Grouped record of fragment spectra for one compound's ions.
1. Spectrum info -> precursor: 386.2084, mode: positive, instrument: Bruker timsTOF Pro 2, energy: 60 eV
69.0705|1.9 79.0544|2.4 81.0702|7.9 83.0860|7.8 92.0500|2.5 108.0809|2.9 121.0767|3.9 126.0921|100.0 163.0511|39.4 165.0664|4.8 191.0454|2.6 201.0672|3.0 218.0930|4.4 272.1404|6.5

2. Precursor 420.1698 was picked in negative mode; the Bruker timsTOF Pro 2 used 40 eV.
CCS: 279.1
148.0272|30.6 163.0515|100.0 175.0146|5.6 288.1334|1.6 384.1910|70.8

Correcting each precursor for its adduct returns 385.2011 from 386.2084 as [M+H]+; 385.2004 from 420.1698 as [M+Cl]-.
{"formula": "C21H27N3O4", "fragments": "from the [M+Cl]- precursor, 384.1910 C21H26N3O4-; 175.0146 C8H3N2O3-; 163.0515 C8H7N2O2-", "smiles": "Cn1c(=O)oc2cc(NC(=O)C3CCC(NC(=O)C4CCCC4)CC3)ccc21"}
